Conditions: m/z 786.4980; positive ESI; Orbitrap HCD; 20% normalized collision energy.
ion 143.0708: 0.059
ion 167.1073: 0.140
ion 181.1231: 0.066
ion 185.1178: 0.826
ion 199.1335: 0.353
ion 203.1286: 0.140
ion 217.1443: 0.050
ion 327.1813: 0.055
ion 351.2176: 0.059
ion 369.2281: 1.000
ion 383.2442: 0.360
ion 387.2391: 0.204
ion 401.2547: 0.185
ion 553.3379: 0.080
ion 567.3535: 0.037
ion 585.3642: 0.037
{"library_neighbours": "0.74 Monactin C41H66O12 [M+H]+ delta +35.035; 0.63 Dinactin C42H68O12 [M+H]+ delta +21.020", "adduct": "[M+NH4]+", "formula": "C41H68O13", "fragments": "401.2547 C21H37O7+; 387.2391 C20H35O7+; 383.2442 C21H35O6+; 369.2281 C20H33O6+; 203.1286 C10H19O4+; 199.1335 C11H19O3+; 185.1178 C10H17O3+; 167.1073 C10H15O2+", "class": "Carboxylic acids and derivatives / Tetracarboxylic acids and derivatives", "groups": "carboxylic acid; ester; alcohol", "smiles": "CCC(O)CC1CCC(C(C)C(=O)OC(C)CC2CCC(C(C)C(=O)OC(C)CC3CCC(C(C)C(=O)OC(C)CC4CCC(C(C)C(=O)O)O4)O3)O2)O1"}
